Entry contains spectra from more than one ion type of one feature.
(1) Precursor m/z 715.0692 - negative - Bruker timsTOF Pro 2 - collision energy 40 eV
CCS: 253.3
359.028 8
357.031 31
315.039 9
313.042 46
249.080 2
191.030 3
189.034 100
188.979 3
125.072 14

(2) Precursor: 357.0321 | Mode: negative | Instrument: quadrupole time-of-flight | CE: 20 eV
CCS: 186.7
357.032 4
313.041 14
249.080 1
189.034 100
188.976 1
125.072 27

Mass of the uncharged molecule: 358.0382 from 715.0692 as [2M-H]-, 358.0394 from 357.0321 as [M-H]-.
1. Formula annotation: C14H15ClN2O5S
2. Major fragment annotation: from the [M-H]- precursor, 313.041 C13H14ClN2O3S-; 189.034 C6H9N2O3S-; 125.072 C6H9N2O-
3. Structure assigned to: 5-chloro-3-[(3-cyclopropyl-4-oxoimidazolidin-1-yl)sulfonyl]-2-methylbenzoic acid
4. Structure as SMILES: Cc1c(C(=O)O)cc(Cl)cc1S(=O)(=O)N1CC(=O)N(C2CC2)C1
